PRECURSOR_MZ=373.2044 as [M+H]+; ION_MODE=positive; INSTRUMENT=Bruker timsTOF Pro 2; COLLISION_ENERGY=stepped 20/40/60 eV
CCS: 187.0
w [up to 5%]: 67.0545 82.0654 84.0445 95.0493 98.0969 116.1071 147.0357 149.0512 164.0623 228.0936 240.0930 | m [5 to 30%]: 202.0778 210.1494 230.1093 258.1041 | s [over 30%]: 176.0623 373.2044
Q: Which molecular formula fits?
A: C20H25FN4O2
Q: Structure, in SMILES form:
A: CC1CN(C(=O)C2CCN(c3ncnc4cccc(F)c34)CC2)CC(C)O1
